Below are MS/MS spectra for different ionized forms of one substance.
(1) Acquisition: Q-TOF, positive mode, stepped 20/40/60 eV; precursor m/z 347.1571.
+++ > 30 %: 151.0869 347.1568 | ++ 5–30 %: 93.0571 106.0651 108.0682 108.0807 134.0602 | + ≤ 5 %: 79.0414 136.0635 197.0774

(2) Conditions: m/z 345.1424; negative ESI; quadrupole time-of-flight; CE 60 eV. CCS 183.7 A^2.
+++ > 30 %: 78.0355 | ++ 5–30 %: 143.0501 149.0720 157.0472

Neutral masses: 346.1498 from 347.1571 as [M+H]+; 346.1497 from 345.1424 as [M-H]-.
1. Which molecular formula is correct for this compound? C19H20F2N2O2
2. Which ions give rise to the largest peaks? from the [M-H]- precursor, 157.0472 C8H7F2O-, 149.0720 C8H9N2O-, 143.0501 C10H7O-
3. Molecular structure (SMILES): C1CCc2cc(OC(F)F)ccc2C1NC(=O)c1ccncc1CC
4. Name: N-[6-(difluoromethoxy)-1,2,3,4-tetrahydronaphthalen-1-yl]-3-ethylpyridine-4-carboxamide
